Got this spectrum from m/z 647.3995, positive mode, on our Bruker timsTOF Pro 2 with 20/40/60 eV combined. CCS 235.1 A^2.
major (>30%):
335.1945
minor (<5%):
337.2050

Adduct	[2M+Na]+
Formula	C16H28N2O4
Precursor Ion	C32H56N4NaO8+
